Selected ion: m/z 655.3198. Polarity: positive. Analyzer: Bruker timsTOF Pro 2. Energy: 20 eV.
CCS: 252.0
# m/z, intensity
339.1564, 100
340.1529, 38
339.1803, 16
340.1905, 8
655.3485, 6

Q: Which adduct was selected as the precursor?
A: [2M+Na]+
Q: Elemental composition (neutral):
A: C15H20N6O2
